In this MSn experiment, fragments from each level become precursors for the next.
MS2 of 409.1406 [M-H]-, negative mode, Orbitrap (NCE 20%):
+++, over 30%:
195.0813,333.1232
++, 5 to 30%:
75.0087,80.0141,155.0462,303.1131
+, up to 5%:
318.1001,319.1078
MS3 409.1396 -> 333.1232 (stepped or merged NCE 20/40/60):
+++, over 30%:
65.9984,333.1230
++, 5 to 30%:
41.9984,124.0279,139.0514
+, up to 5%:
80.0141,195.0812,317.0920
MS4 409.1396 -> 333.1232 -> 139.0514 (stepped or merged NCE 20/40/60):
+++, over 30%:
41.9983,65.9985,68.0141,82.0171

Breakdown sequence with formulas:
C22H21N2O6- -(C2H4O3)-> C20H17N2O3- -(C14H10O)-> C6H7N2O2-
Question: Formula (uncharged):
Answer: C22H22N2O6
Question: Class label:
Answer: Benzene and substituted derivatives / Diphenylmethanes
Question: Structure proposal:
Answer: COc1cc(OC)nc(OC(C(=O)O)C(OC)(c2ccccc2)c2ccccc2)n1
Question: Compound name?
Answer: Darusentan
